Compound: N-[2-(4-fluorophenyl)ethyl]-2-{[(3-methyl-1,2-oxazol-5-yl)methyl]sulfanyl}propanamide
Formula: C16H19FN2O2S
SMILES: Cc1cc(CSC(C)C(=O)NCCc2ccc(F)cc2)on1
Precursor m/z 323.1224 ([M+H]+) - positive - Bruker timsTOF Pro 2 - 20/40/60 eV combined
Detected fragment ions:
|m/z|INTENSITY|annotation|
|:-:|:-:|:-:|
|77.0390|7|C6H5+|
|82.0656|13|C5H8N+|
|87.0268|11|C4H7S+|
|96.0449|66|C5H6NO+|
|103.0548|37|C8H7+|
|115.0215|7|C5H7OS+|
|123.0609|100|C8H8F+|
|128.0169|11|C5H6NOS+|
|128.0535|8||
|140.0876|51|C8H11FN+|
|156.0481|62|C7H10NOS+|
|166.1032|4|C10H13FN+|
|194.0984|9|C11H13FNO+|
|228.0856|6|C11H15FNOS+|
|282.0969|5||
|323.1232|42|C16H20FN2O2S+|
Ion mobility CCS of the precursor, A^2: 170.3
